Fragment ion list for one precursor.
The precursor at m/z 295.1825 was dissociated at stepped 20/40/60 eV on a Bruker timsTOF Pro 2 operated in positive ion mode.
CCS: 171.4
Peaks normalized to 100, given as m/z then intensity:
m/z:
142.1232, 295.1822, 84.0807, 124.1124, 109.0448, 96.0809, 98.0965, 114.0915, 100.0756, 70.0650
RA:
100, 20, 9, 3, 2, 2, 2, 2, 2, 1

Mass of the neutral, [M+H]+ basis: 295.1825 - 1.0073 = 294.1752 Da
Accurate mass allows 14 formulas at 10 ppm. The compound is C16H23FN2O2 (+2.9 ppm, 6 rings plus double bonds).
With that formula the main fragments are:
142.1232 C8H16NO+, loss of C8H8FNO
124.1124 C8H14N+, loss of C8H10FNO2
84.0807 C5H10N+, loss of C11H14FNO2
Verdict: 2-(2,6-dimethylmorpholin-4-yl)-N-[(2-fluorophenyl)methyl]propanamide, formula C16H23FN2O2, SMILES CC1CN(C(C)C(=O)NCc2ccccc2F)CC(C)O1.
